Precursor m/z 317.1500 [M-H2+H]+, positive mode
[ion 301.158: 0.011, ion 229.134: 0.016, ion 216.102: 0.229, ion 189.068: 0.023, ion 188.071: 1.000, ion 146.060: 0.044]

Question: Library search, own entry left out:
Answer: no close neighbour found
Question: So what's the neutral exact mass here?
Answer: 318.1580
Question: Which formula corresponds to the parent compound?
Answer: C17H22N2O4
Question: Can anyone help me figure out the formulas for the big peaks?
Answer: 216.102 C13H14NO2+, 188.071 C11H10NO2+, 146.060 C9H8NO+
Question: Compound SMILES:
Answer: CN(CCC(=O)O)C(=O)CCCN1C(=O)CCc2ccccc21
Question: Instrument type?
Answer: Bruker timsTOF Pro 2
Question: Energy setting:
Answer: 20 eV
Question: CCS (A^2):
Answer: 175.2
